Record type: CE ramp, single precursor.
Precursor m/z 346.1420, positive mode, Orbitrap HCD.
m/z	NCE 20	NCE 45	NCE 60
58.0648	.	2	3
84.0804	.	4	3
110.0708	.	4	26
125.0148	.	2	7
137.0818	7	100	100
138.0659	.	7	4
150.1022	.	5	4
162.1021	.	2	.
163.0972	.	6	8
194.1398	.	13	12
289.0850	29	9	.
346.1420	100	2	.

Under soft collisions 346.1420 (C17H21ClN5O+) leads; under hard collisions 137.0818 (C6H9N4+) leads.
Adduct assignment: [M+H]+
Can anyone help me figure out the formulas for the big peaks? 289.0850 C14H14ClN4O+; 194.1398 C9H16N5+; 137.0818 C6H9N4+; 110.0708 C5H8N3+
What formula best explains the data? C17H20ClN5O
Can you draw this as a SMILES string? CN1CCN(c2cc(NC(=O)Cc3ccc(Cl)cc3)ncn2)CC1
